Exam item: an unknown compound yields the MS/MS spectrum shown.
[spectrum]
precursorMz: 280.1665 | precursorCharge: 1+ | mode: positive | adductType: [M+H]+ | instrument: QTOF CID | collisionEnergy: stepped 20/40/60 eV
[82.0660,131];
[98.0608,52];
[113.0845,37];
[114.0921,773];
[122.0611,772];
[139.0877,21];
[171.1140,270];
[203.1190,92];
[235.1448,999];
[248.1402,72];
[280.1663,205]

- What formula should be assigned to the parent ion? C14H22N3O3+
- What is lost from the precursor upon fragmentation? CH3NO (formamide (or NH3 + CO)) to 235.1448
- Suggest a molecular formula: C14H21N3O3
- What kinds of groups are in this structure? amide; methoxy; tertiary amine; pyrrolidine
- Assigned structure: COCC1(C(N)=O)CCCN1Cc1ncc(C2CC2)o1
